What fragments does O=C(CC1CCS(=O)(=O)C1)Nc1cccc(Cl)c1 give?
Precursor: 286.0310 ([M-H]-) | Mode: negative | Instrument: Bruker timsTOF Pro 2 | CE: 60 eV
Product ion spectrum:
MID-SIZE PEAKS, 5 to 30%:
64.9703,95.0526
BIG PEAKS, over 30%:
63.9624,126.0116
CCS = 165.1
